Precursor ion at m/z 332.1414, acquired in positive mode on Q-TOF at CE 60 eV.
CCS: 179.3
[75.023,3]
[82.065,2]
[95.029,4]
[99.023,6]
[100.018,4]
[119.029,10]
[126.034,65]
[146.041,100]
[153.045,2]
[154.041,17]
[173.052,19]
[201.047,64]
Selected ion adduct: [M+H]+. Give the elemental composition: C17H18FN3O3. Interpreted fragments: 201.047 C11H6FN2O+, 173.052 C10H6FN2+, 146.041 C9H5FN+, 95.029 C6H4F+. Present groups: amide; alcohol; methoxy; benzene ring; pyrrolidine; pyrimidine; aryl fluoride. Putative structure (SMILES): COC1CC(CO)N(C(=O)c2ccc(-c3cncnc3)cc2F)C1.
